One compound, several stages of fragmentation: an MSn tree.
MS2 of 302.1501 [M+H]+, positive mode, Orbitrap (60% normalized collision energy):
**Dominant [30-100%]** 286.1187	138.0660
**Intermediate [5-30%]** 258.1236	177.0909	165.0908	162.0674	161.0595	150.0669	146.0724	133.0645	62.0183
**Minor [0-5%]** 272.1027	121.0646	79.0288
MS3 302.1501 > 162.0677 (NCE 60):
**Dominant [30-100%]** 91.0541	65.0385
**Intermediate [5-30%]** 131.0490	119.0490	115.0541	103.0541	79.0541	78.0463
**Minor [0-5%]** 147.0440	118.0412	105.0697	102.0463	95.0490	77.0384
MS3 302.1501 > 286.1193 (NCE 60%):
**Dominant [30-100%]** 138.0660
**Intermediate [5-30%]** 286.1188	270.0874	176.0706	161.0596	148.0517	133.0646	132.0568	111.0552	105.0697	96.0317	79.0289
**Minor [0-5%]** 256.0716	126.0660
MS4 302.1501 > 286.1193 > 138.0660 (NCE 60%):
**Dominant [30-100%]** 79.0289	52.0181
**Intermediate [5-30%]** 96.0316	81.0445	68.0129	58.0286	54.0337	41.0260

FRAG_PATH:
C16H20N3O3+ -(C6H10N3O)-> C10H10O2+
C16H20N3O3+ -(CH4)-> C15H16N3O3+ -(C9H8O2)-> C6H8N3O+
formula	C16H19N3O3
smiles	COc1cc(N2CCc3cc(OC)c(OC)cc3C2)ncn1
name	6,7-dimethoxy-2-(6-methoxypyrimidin-4-yl)-1,2,3,4-tetrahydroisoquinoline
